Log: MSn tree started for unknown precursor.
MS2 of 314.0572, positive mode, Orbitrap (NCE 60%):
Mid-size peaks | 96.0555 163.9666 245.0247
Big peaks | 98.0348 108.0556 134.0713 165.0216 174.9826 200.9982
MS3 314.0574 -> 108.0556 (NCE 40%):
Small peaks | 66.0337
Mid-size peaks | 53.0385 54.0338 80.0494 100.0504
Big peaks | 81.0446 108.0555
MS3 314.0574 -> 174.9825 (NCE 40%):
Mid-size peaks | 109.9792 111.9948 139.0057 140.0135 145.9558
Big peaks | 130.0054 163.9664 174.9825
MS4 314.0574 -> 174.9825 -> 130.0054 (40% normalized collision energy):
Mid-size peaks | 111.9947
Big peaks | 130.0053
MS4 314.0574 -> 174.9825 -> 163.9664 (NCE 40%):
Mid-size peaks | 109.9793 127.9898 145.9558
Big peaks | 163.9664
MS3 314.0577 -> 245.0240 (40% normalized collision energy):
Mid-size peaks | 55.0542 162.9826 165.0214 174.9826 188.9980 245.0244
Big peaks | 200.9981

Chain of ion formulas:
C12H14Cl2N5O+ -(C7H8Cl2N2O)-> C5H6N3+
C12H14Cl2N5O+ -(C6H9N3O)-> C6H5Cl2N2+
C12H14Cl2N5O+ -(C2H3N3)-> C10H11Cl2N2O+
{"adduct": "[M+H]+", "formula": "C12H13Cl2N5O", "smiles": "Clc1cnc(NCC2CCC(c3ncn[nH]3)O2)c(Cl)c1"}
